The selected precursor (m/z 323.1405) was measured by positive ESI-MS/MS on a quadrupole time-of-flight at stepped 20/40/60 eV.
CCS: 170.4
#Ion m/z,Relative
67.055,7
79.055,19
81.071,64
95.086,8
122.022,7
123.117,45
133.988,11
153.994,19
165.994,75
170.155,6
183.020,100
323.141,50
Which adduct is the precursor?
[M+H]+
What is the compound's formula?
C14H21F3N2OS
Ring/double-bond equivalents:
4
Compound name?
{1-[2-methyl-1-({[4-(trifluoromethyl)-1,3-thiazol-2-yl]methyl}amino)propyl]cyclobutyl}methanol
Compound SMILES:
CC(C)C(NCc1nc(C(F)(F)F)cs1)C1(CO)CCC1
